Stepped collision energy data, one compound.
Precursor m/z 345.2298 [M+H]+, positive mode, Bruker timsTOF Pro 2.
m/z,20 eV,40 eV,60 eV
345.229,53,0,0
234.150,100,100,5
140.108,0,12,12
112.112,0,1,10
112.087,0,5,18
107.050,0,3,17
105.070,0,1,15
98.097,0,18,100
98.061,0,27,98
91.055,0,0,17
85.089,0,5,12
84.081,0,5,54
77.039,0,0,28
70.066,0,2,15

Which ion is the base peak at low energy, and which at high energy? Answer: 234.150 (C14H20NO2+) and 98.097 (C6H12N+), respectively.
fragments	234.150 C14H20NO2+, 140.108 C8H14NO+, 112.112 C7H14N+, 112.087 C5H10N3+, 107.050 C7H7O+, 105.070 C8H9+, 98.097 C6H12N+, 98.061 C5H8NO+
formula	C19H28N4O2
smiles	CCc1nnc(CN2CC(COc3ccccc3)OC(C)(C)C2)n1C
